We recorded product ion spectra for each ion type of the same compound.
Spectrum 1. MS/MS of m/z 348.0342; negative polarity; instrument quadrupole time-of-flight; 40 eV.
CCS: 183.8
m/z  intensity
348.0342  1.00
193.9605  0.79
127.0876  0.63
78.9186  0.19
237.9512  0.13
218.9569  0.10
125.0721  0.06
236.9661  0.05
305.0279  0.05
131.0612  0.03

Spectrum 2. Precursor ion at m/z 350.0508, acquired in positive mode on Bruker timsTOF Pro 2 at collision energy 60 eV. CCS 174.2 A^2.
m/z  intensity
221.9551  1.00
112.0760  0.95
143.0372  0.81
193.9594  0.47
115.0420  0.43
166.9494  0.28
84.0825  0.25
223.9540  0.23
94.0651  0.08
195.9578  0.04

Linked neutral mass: 349.0415 from 348.0342 as [M-H]-; 349.0435 from 350.0508 as [M+H]+
formula: C15H16BrN3O2
fragments: from the [M+H]+ precursor, 221.9551 C9H5BrNO+; 193.9594 C8H5BrN+; 143.0372 C9H5NO+; 115.0420 C8H5N+; 112.0760 C6H10NO+
smiles: NC(=O)C1CCN(C(=O)c2c[nH]c3ccc(Br)cc23)CC1
